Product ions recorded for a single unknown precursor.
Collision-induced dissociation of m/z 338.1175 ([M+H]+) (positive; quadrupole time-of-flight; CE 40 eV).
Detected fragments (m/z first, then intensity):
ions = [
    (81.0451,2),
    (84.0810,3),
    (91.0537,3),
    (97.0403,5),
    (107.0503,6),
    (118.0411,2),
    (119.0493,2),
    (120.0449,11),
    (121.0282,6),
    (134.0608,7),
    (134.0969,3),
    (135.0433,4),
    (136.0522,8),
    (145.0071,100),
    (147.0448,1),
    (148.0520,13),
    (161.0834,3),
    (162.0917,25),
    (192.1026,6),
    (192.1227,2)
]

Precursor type [M+H]+; M(neutral) = 338.1175 - 1.0073 = 337.1102 Da.
68 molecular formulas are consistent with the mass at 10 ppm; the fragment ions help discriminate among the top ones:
C14H17FN5O2P -0.5 ppm, 100%
C15H17ClFN5O -1.0 ppm, 100%
C13H13F2N7O2 +1.0 ppm, 100%
C12H20FN3O5S -1.6 ppm, 100%
C15H19N3O4S +1.8 ppm, 100%
Fragment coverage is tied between C15H19N3O4S and C13H13F2N7O2; the assignment is C15H19N3O4S (+1.8 ppm, RDBE 8).
The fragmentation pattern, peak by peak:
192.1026 C11H14NO2+, loss of C4H6N2O2S
162.0917 C10H12NO+, loss of C5H8N2O3S
145.0071 C4H5N2O2S+, loss of C11H15NO2
135.0433 C8H7O2+, loss of C7H13N3O2S
134.0608 C8H8NO+, loss of C7H12N2O3S
121.0282 C7H5O2+, loss of C8H15N3O2S
107.0503 C7H7O+, loss of C8H13N3O3S
Substructures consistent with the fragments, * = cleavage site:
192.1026 *N(CC)CC1COc2ccccc2O1
145.0071 *S(=O)(=O)c1cnn(C)c1
135.0433 *C1COc2ccccc2O1
121.0282 *COc1ccccc1O*
These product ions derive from CCN(CC1COc2ccccc2O1)S(=O)(=O)c1cnn(C)c1, molecular formula C15H19N3O4S.
